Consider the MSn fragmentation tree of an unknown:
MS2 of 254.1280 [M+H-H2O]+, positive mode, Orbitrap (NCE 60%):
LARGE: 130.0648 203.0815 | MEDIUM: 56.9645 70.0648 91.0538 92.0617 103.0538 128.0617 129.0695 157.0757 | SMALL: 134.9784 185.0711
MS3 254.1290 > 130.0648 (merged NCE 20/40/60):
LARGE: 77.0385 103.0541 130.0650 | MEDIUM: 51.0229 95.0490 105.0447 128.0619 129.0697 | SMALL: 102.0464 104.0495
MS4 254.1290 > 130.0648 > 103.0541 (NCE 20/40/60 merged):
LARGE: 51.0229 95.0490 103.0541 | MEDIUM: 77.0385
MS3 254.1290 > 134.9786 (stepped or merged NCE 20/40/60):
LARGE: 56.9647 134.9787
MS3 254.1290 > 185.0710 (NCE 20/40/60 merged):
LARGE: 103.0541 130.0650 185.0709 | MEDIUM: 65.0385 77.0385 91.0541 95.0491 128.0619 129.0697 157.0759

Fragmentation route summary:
C15H16N3O+ -(C4H7N)-> C11H9N2O+
- Which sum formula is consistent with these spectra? C15H17N3O2
- Structure, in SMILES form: Cc1ccc(-c2cc(C(=O)NC3(CO)CC3)[nH]n2)cc1
